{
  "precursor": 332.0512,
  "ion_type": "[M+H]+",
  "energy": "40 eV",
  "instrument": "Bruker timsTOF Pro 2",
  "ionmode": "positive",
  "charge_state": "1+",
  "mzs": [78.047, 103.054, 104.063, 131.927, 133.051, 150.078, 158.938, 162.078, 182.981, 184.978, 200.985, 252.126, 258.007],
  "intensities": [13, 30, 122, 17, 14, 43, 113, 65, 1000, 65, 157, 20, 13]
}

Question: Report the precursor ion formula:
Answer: C14H15BrN5+
Question: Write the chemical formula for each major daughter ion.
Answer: 182.981 C8H8Br+, 162.078 C7H8N5+, 150.078 C6H8N5+, 104.063 C8H8+
Question: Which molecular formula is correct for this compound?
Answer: C14H14BrN5
Question: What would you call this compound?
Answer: N-[(4-bromo-2-methylphenyl)methyl]-9-methyl-9H-purin-6-amine
Question: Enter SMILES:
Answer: Cc1cc(Br)ccc1CNc1ncnc2c1ncn2C
